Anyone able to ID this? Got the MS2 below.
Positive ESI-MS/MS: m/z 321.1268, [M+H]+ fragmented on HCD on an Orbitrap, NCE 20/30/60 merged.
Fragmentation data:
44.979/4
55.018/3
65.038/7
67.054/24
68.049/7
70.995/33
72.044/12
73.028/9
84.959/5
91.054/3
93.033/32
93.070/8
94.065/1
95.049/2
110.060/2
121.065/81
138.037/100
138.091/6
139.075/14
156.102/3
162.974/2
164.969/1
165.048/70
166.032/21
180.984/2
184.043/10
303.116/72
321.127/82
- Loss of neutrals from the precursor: H2O (water) to 303.116
- Anyone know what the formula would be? C16H20N2O3S
- Structure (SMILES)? O=C(Cc1csc(C2CC2)n1)NC1C2CCC(C2)C1C(=O)O
